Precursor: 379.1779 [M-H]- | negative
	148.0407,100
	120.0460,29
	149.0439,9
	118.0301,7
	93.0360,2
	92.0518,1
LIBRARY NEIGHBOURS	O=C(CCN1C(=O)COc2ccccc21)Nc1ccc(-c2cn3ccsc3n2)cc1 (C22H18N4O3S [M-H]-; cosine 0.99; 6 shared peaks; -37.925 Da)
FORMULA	C21H24N4O3
SMILES	O=C(CCN1C(=O)COc2ccccc21)Nc1cnccc1N1CCCCC1
INSTRUMENT	Bruker timsTOF Pro 2
COLLISION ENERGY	40 eV
CCS	190.1
